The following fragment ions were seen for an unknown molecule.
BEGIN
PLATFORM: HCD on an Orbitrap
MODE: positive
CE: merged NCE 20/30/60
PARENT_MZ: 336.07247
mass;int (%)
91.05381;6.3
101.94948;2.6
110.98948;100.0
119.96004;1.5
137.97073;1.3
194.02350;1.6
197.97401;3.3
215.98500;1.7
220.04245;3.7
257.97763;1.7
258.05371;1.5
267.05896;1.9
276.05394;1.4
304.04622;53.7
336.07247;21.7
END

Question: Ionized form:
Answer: [M+H]+
Question: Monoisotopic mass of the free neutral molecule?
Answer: 335.0650
Question: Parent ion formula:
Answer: C16H18NO3S2+
Question: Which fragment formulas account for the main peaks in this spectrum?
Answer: 304.04622 C15H14NO2S2+, 220.04245 C11H10NO2S+, 110.98948 C5H3OS+
Question: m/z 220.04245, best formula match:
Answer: C11H10NO2S+
Question: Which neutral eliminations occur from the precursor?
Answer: CH4O (methanol) to 304.04622
Question: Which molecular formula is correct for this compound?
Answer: C16H17NO3S2
Question: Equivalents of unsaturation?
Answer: 9
Question: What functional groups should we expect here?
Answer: ester, amide, methoxy, thiophene
Question: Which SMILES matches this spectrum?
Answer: COC(=O)c1c(NC(=O)c2cccs2)sc2c1CCC(C)C2
